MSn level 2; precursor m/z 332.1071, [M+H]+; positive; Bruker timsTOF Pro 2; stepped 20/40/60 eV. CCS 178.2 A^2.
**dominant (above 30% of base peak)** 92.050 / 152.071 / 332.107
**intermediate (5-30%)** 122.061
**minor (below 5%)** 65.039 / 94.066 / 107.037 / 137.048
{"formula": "C16H17N3O3S", "smiles": "CCc1cc2c(=O)n(Cc3nccc(OC)c3OC)cnc2s1"}
